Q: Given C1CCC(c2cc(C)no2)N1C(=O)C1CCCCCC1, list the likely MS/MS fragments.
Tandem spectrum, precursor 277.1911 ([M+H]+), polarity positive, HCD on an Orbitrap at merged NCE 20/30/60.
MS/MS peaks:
277.191:999[C16H25N2O2+] 236.165:27 153.102:195[C8H13N2O+] 136.076:100[C8H10NO+] 124.076:163[C7H10NO+] 112.076:257[C6H10NO+] 97.101:430[C7H13+] 82.028:48[C4H4NO+] 70.065:398[C4H8N+] 69.070:39[C5H9+] 67.054:65[C5H7+] 55.054:576[C4H7+]
